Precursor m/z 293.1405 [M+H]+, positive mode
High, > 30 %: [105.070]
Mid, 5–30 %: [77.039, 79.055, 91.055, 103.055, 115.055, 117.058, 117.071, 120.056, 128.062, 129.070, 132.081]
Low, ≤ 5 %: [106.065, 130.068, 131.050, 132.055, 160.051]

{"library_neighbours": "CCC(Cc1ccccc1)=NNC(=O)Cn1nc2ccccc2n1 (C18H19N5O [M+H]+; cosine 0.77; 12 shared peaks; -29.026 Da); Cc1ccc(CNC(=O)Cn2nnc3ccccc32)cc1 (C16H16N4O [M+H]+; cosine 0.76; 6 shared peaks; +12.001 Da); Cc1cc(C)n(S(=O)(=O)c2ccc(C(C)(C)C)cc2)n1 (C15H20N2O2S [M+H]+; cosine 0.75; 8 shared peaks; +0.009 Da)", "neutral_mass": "292.1324", "formula": "C17H16N4O", "groups": "amide, benzene ring", "smiles": "O=C(Cn1nnc2ccccc21)NC1CC1c1ccccc1", "instrument": "Bruker timsTOF Pro 2", "collision_energy": "40 eV", "ccs": "175.0"}
